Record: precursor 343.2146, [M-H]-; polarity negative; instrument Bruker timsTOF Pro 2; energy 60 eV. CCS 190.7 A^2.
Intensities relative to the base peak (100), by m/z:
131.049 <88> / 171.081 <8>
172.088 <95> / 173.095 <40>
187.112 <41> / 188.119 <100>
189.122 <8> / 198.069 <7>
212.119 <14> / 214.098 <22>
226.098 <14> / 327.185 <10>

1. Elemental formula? C19H28N4O2
2. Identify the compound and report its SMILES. CC(C)(C)C(=O)NCCC(=O)Nc1ccc2[nH]c(C(C)(C)C)nc2c1
